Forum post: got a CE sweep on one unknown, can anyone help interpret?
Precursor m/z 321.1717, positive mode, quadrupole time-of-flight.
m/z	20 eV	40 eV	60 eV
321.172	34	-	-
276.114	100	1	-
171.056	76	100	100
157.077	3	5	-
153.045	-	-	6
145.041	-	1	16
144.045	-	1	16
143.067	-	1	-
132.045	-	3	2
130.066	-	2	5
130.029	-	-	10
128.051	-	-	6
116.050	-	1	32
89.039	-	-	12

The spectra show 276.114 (C17H14N3O+) as the strongest signal at low energy, with 171.056 (C10H7N2O+) taking its place at high energy.
Q: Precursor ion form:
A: [M+H]+
Q: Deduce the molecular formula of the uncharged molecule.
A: C19H20N4O
Q: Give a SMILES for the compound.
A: CN(C)Cc1ccccc1NC(=O)c1ccccc1-n1cccn1
